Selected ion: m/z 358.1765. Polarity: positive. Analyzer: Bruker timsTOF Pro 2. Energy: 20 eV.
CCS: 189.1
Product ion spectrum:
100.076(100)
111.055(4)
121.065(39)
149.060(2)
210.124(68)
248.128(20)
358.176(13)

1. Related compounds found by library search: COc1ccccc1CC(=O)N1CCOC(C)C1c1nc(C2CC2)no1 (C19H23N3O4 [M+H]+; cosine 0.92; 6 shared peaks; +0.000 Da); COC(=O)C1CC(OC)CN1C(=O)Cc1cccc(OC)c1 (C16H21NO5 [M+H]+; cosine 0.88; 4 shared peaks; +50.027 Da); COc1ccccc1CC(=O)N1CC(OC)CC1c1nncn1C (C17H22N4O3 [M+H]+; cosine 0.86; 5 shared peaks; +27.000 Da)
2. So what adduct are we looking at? [M+H]+
3. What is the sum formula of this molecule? C19H23N3O4
4. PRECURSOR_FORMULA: C19H24N3O4+
5. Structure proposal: COc1cccc(CC(=O)N2CCOC(C)C2c2nc(C3CC3)no2)c1
